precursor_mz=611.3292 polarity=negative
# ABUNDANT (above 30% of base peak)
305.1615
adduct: [2M-H]-
formula: C15H22N4O3
precursor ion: C30H43N8O6-
fragments: 305.1615 C15H21N4O3-
instrument: Bruker timsTOF Pro 2
collision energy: 20 eV
ccs: 242.1
